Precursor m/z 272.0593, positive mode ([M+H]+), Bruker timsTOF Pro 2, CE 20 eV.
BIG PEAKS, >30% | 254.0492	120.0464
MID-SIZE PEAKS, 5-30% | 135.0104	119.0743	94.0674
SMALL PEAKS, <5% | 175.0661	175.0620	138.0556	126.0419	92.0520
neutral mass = 271.0514
precursor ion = C11H14NO5S+
fragments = 254.0492 C11H12NO4S+; 135.0104 C4H7O3S+; 119.0743 C8H9N+
neutral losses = H2O (water) to 254.0492
formula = C11H13NO5S
rdbe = 6
groups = carboxylic acid, amide, benzene ring
smiles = CC(C(=O)Nc1cccc(C(=O)O)c1)S(C)(=O)=O
